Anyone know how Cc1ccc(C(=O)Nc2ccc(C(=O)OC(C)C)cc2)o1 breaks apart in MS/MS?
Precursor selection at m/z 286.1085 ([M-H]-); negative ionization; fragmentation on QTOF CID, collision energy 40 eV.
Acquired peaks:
strong (>30%): 81.0346 118.0302 136.0421
medium (5-30%): 92.0511 135.0317 178.0864 244.0604
weak (<5%): 91.0426 107.0133 286.1111
